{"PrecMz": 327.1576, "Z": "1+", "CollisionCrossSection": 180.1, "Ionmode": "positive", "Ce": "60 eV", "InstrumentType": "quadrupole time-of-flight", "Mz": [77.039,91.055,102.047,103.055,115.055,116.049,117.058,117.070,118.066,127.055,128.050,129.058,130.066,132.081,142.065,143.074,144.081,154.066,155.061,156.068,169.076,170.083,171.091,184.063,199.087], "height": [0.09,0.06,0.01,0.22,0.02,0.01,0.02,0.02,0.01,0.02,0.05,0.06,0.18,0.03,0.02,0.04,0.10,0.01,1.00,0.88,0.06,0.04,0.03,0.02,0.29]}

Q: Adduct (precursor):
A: [M+H]+
Q: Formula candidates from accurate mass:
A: C16H18N6O2 (+3.7 ppm), C11H19ClN10 (+6.3 ppm), C11H18F4N6O (+7.7 ppm); 44 CHNOPSFCl formulas within 10 ppm
Q: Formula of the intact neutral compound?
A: C16H18N6O2
Q: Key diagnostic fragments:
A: 77.039 = phenyl
Q: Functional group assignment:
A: amide, benzene ring, pyrazole
Q: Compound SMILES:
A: Cc1ccc(-n2nc(C(=O)N(C)Cc3n[nH]c(=O)[nH]3)cc2C)cc1
